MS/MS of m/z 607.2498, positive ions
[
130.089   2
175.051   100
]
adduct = [2M+H]+
formula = C15H17N3O4
fragments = 175.051 C9H7N2O2+
rdbe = 9
smiles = Cn1c(=O)[nH]c2ccc(C(=O)N3CCCC3CC(=O)O)cc21
instrument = Bruker timsTOF Pro 2
collision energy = 60 eV
ccs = 286.4
